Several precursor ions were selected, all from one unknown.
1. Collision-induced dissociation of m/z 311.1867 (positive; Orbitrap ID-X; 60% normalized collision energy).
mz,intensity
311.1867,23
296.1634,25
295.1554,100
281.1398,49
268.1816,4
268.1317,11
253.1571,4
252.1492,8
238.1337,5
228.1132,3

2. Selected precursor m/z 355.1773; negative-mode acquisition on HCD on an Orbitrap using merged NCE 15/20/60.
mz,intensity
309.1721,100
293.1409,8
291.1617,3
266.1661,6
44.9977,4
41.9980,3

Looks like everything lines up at 310.1794 from 311.1867 as [M+H]+; 310.1791 from 355.1773 as [M+HCOO]- neutral.
Formula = C18H22N4O
Fragments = from the [M+H]+ precursor, 296.1634 C17H20N4O+; 295.1554 C17H19N4O+; 281.1398 C16H17N4O+; 268.1317 C15H16N4O+; 252.1492 C16H18N3+
Smiles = CC(C)(C)c1cc(Nc2ccc(C(N)=O)cc2)nc(C2CC2)n1
